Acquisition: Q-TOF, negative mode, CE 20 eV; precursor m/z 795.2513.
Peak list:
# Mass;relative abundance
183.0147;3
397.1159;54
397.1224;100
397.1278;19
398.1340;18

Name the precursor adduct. [2M-H]-. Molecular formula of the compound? C21H22N2O4S. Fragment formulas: 397.1224 C21H21N2O4S-.
